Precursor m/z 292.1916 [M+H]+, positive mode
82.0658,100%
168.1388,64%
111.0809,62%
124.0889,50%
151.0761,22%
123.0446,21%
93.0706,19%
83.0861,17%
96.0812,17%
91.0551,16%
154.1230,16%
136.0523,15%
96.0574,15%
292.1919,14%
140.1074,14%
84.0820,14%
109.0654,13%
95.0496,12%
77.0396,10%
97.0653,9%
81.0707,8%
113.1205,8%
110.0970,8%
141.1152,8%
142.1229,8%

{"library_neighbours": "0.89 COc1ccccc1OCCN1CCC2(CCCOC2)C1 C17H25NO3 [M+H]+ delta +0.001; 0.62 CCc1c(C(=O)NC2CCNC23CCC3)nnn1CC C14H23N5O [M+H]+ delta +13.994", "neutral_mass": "291.1834", "candidate_formulas": "C17H25NO3 (+3.0 ppm), C15H27F2NS (+3.8 ppm), C15H22FN5 (-5.5 ppm), C12H23F2N5O (-9.4 ppm); 10 CHNOPSFCl formulas within 10 ppm", "formula": "C17H25NO3", "precursor_ion": "C17H26NO3+", "fragments": "168.1388 C10H18NO+; 111.0809 C7H11O+; 82.0658 C5H8N+", "groups": "methoxy; tertiary amine; benzene ring; pyrrolidine", "smiles": "c1cc(OCCN2CCC3(CCCOC3)C2)ccc1OC", "instrument": "Bruker timsTOF Pro 2", "collision_energy": "40 eV"}
